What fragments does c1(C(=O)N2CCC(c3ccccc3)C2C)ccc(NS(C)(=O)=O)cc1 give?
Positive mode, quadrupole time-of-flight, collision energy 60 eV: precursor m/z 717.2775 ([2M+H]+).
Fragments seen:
145.101:5[C11H13+] 162.128:8[C11H16N+] 198.022:70[C8H8NO3S+] 359.142:100[C19H23N2O3S+]
